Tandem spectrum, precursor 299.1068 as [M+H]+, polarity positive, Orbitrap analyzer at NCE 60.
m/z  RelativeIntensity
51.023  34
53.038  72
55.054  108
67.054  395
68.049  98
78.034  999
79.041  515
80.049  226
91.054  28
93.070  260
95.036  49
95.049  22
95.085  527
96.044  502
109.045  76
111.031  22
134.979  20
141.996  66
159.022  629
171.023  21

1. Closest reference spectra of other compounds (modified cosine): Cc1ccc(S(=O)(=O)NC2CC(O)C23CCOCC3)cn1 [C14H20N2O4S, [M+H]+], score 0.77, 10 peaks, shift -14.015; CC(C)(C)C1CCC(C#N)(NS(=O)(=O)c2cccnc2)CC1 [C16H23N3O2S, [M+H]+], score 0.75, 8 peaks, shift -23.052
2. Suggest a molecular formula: C13H18N2O4S
3. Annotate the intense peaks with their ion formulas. 159.022 C5H7N2O2S+; 95.085 C7H11+; 79.041 C5H5N+; 78.034 C5H4N+; 67.054 C5H7+
4. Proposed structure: O=C(O)C1CCC(CNS(=O)(=O)c2cccnc2)CC1
